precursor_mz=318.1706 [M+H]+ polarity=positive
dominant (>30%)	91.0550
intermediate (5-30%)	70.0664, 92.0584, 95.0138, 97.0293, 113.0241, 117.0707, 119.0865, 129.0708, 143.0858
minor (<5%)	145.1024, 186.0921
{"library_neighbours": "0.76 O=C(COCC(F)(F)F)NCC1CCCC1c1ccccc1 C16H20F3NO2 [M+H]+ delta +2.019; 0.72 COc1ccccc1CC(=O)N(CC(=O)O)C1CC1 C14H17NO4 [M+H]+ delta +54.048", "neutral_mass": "317.1627", "formula": "C18H23NO4", "precursor_ion": "C18H24NO4+", "fragments": "113.0241 C5H5O3+, 97.0293 C5H5O2+, 91.0550 C7H7+", "groups": "carboxylic acid, amide, benzene ring, pyrrolidine", "smiles": "c1cccc(CCCOC2CCN(C(=O)C3(C(=O)O)CC3)C2)c1", "name": "1-[3-(3-phenylpropoxy)pyrrolidine-1-carbonyl]cyclopropane-1-carboxylic acid", "instrument": "Bruker timsTOF Pro 2", "collision_energy": "40 eV", "ccs": "171.2"}
